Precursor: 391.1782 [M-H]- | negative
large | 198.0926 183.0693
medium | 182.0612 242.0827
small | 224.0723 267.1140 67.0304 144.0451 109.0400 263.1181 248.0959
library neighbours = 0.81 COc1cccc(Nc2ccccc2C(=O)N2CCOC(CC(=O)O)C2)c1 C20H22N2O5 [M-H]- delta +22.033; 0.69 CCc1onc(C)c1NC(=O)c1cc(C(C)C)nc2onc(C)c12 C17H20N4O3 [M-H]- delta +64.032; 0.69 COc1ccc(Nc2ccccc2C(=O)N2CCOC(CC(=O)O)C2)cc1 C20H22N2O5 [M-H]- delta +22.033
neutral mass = 392.1848
formula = C22H24N4O3
smiles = COc1cccc(Nc2ccccc2C(=O)N2CCOC(Cn3cccn3)C2)c1
instrument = Bruker timsTOF Pro 2
collision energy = 40 eV
ccs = 192.7
